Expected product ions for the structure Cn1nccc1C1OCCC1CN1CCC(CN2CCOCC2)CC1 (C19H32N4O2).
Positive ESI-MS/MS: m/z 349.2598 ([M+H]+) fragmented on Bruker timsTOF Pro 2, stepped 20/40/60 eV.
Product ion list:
110.097	14	C7H12N+
111.056	4	C5H7N2O+
112.112	10	C7H14N+
135.092	3	C8H11N2+
165.102	5	C9H13N2O+
262.192	100	C15H24N3O+
349.260	29	C19H33N4O2+
Collision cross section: 180.1
